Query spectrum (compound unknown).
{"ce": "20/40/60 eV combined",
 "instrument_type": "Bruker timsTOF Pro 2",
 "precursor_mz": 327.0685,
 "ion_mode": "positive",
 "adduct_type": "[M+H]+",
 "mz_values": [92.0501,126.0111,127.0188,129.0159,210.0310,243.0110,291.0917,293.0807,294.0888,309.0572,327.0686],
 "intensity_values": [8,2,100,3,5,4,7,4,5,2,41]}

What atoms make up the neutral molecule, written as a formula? C13H15ClN4O2S
Any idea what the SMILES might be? [nH]1nc(SCc2ccncc2Cl)n(CC2CCCO2)c1=O
